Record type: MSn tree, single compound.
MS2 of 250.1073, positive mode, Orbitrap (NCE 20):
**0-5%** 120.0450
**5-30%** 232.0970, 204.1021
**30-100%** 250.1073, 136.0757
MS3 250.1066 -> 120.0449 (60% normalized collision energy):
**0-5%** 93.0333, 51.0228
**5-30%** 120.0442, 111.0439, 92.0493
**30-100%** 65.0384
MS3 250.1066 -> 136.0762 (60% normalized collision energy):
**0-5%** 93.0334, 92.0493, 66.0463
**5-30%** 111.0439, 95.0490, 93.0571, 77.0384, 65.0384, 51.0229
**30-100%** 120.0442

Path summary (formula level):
C13H16NO4+ -(C6H10O3)-> C7H6NO+
C13H16NO4+ -(C5H6O3)-> C8H10NO+
adduct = [M+H]+
formula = C13H15NO4
smiles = COc1ccccc1N1CC(C(=O)O)CCC1=O
